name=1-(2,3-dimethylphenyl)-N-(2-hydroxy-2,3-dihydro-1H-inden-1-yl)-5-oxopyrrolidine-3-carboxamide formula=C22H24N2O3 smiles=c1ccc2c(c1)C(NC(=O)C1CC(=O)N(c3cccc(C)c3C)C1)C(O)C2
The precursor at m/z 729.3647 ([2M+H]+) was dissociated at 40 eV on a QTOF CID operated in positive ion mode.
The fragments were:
<pre>
[133.0656,62] "C9H9O+"
[134.0972,87] "C9H12N+"
[232.0981,44] "C13H14NO3+"
[233.1293,676] "C13H17N2O2+"
[365.1869,1000] "C22H25N2O3+"
</pre>
CCS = 276.6
